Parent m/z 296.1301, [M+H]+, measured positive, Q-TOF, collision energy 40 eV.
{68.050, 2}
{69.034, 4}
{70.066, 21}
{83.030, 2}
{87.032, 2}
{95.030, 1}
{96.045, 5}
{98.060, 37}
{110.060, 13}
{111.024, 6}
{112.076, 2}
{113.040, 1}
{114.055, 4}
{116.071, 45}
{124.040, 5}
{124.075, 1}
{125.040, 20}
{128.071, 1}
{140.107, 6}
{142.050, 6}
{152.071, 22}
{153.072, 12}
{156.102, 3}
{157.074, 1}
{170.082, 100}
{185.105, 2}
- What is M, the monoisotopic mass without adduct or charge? 295.1220
- Provide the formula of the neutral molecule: C15H18FNO4
- Key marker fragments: 70.066 = pyrrolinium (proline/pyrrolidine immonium)
- Write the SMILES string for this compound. CCC(Oc1ccccc1F)C(=O)N1CCC(C(=O)O)C1
